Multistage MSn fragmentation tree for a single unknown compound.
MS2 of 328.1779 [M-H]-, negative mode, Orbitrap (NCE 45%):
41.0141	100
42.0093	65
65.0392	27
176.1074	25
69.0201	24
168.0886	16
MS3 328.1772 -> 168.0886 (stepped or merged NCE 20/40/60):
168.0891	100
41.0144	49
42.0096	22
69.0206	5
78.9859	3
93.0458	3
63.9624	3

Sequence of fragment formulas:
C17H22N5O2- -(C11H12O)-> C6H10N5O-
Formula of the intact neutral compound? C17H23N5O2. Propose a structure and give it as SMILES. CCC(CC(=O)N1CCC(O)(c2nn[nH]n2)CC1)c1ccccc1.
